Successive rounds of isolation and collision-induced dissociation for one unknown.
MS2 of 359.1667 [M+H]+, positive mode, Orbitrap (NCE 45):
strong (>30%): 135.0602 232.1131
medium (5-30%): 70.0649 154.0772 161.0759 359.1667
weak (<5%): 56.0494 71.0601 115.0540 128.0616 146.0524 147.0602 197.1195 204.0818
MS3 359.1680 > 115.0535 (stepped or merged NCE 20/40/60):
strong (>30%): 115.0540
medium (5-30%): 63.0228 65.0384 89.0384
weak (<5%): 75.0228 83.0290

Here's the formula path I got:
C19H21F2N4O+ -(C10H14F2N4O)-> C9H7+
formula: C19H20F2N4O
smiles: Cc1ncnc(N2CCN(C(=O)C3(c4ccc(F)cc4)CC3)CC2)c1F
